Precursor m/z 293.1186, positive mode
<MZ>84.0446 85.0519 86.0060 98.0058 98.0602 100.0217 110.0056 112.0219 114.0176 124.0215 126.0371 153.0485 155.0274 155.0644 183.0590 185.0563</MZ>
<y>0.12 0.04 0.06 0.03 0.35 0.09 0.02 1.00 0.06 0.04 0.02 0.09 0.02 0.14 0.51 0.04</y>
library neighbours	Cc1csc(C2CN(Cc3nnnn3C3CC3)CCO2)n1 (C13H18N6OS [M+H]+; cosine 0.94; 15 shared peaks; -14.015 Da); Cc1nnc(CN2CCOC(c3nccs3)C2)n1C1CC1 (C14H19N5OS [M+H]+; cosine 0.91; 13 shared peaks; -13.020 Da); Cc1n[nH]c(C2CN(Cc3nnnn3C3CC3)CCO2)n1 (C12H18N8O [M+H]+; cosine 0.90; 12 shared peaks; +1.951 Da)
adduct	[M+H]+
candidate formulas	C12H16N6OS (+2.4 ppm), C14H22F2S2 (-6.1 ppm), C13H17N4O2P (+8.3 ppm); 34 CHNOPSFCl formulas within 10 ppm
formula	C12H16N6OS
fragments	183.0590 C8H11N2OS+; 155.0644 C7H11N2S+; 112.0219 C5H6NS+; 98.0602 C5H8NO+; 84.0446 C4H6NO+
smiles	c1csc(C2CN(Cc3nnnn3C3CC3)CCO2)n1
instrument	Bruker timsTOF Pro 2
collision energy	40 eV
ccs	161.7
